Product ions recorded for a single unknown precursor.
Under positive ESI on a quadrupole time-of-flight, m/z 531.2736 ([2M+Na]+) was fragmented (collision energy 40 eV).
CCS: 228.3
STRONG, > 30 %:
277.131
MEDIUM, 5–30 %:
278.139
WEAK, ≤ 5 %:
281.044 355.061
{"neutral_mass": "254.1419", "precursor_ion": "C32H36N4NaO2+", "formula": "C16H18N2O", "groups": "amide, benzene ring, indole", "smiles": "O=C(c1cccc2cc[nH]c12)N(CC1CC1)C1CC1"}
